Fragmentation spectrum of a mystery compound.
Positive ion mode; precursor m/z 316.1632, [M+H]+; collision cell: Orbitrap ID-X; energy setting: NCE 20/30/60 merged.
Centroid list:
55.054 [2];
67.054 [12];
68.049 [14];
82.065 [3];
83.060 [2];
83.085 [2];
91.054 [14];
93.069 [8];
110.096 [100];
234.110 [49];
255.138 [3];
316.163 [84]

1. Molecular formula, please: C15H20F3N3O
2. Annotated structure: C12CCC(CC(n3cc(C)cn3)C1)N2C(=O)CCC(F)(F)F
